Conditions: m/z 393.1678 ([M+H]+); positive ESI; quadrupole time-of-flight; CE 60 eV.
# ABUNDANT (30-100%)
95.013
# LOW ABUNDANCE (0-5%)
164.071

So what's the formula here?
C20H20N6O3
Interpreted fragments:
164.071 C9H10NO2+; 95.013 C5H3O2+
Elucidated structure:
N(C(=O)C1CCCN1C(=O)c1ccco1)c1cccc(-c2nnnn2C2CC2)c1
